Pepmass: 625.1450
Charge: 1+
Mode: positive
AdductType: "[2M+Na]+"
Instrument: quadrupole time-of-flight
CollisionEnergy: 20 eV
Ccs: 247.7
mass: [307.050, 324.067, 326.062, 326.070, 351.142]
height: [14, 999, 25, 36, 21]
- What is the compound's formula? C16H15NO3S
- Give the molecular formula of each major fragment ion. 324.067 C16H15NNaO3S+
